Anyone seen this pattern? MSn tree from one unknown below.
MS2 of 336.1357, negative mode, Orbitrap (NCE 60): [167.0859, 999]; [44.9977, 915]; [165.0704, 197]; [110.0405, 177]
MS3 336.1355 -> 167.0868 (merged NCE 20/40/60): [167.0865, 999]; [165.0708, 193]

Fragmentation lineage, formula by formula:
C19H18N3O3- -(C6H7N3O3)-> C13H11-
Q: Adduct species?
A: [M+HCOO]-
Q: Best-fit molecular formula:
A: C18H17N3O
Q: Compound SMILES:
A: Cn1cc(NC(=O)C(c2ccccc2)c2ccccc2)cn1
